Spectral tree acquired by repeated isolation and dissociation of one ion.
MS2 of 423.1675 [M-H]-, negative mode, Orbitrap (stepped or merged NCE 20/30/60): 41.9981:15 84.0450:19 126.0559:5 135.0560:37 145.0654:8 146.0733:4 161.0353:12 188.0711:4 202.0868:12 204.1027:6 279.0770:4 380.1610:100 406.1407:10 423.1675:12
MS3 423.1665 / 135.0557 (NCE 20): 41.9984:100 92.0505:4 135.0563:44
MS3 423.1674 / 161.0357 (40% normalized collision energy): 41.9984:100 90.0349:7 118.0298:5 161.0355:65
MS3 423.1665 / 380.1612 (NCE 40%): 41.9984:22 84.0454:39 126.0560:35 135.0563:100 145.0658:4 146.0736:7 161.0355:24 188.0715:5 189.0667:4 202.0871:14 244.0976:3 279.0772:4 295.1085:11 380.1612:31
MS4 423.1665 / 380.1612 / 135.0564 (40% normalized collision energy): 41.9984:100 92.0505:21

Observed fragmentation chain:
C22H23N4O5-, minus C15H16N2O4 gives C7H7N2O-
C22H23N4O5-, minus C14H18N2O3 gives C8H5N2O2-
C22H23N4O5-, minus CHNO gives C21H22N3O4-, minus C14H15NO3 gives C7H7N2O-
FORMULA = C22H24N4O5
SMILES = COc1ccc(C2C(C(=O)Nc3cccc(C(=O)NC(N)=O)c3)CCC(=O)N2C)cc1
